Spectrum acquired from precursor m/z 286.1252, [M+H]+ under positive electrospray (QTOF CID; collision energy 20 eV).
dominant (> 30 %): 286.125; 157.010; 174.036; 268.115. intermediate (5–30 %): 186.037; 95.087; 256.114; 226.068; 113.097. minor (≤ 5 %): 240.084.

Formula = C14H17F2NO3
Smiles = O=C(NCCC1CCCCO1)c1c(F)ccc(O)c1F
